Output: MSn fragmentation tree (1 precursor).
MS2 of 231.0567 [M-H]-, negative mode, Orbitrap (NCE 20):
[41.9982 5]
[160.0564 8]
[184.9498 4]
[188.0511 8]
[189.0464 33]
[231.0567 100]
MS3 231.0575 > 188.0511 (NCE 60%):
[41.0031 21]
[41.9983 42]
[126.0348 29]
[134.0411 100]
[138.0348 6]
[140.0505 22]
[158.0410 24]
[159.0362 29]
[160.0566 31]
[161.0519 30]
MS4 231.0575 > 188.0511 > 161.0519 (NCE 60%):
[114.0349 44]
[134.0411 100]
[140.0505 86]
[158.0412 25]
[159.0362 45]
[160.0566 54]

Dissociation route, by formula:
C12H8FN2O2- -(CHNO)-> C11H7FNO-
Give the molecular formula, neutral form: C12H9FN2O2. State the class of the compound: Indoles and derivatives / Indoles. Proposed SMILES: O=C1CC(c2c[nH]c3ccc(F)cc23)C(=O)N1.
